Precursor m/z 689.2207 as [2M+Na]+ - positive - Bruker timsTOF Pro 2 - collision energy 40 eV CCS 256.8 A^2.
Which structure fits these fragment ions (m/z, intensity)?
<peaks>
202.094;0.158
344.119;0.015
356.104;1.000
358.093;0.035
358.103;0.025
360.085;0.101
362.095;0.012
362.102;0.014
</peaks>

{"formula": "C16H19N3O3S", "fragments": "356.104 C16H19N3NaO3S+, 202.094 C9H13N3NaO+", "smiles": "O=C(O)CC(NC(=O)c1ccnn1C1CCCC1)c1cccs1"}
